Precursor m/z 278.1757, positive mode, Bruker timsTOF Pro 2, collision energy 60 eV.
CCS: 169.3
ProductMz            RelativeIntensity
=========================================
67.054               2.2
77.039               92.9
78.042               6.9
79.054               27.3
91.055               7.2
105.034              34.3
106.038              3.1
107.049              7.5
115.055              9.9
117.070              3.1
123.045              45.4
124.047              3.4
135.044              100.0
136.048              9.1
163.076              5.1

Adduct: [M+H]+
Neutral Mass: 277.1678
Precursor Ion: C16H24NO3+
Fragments: 135.044 C8H7O2+; 123.045 C7H7O2+; 77.039 C6H5+
Diagnostic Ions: 107.049 = hydroxybenzyl; 91.055 = benzyl/tropylium; 77.039 = phenyl
Formula: C16H23NO3
Rdbe: 6
Groups: amide; benzene ring
Smiles: CCC(C)(C)C(=O)NCc1ccc2c(c1)OCCCO2
